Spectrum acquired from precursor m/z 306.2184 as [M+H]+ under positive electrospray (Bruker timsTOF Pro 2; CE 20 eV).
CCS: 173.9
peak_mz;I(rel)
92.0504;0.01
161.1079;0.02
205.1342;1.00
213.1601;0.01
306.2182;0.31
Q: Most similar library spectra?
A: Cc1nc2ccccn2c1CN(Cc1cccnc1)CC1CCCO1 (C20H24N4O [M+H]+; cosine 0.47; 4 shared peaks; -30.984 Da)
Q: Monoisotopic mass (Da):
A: 305.2103
Q: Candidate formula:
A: C17H27N3O2
Q: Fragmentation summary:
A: 205.1342 C12H17N2O+
Q: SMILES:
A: CCN(CC)C(=O)CN(Cc1cccnc1)CC1CCCO1
